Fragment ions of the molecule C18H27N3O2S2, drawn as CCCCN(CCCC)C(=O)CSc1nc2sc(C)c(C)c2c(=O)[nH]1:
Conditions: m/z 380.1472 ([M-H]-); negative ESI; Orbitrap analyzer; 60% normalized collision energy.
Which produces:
above 30% of base peak: 222.9997, 179.0276
5-30%: 250.9946, 224.0075, 41.9980, 57.9751, 136.0220
below 5%: 182.9936
